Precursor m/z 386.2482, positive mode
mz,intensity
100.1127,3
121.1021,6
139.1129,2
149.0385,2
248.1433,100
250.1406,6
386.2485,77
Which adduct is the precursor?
[M+H]+
Empirical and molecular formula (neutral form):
C19H35N3O3S
Give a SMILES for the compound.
O=C(CCC1CCCCC1)N1CCN(S(=O)(=O)N2CCCCCC2)CC1
MS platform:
Bruker timsTOF Pro 2
Collision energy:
20 eV
CCS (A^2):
198.3
